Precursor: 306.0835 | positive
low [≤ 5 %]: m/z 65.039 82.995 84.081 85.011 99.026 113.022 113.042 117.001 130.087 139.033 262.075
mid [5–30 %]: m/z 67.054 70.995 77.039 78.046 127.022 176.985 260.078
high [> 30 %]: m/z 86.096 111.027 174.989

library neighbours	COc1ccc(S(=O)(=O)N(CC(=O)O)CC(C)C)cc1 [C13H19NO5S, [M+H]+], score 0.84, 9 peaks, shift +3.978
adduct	[M+H]+
formula	C12H19NO4S2
neutral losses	CH2O2 (formic acid (or H2O + CO)) to 260.078
groups	carboxylic acid, sulfonamide, thiophene
smiles	Cc1cc(S(=O)(=O)N(CC(=O)O)CC(C)C)c(C)s1
name	2-[N-(2-methylpropyl)-2,5-dimethylthiophene-3-sulfonamido]acetic acid
instrument	Bruker timsTOF Pro 2
collision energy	stepped 20/40/60 eV
ccs	159.7
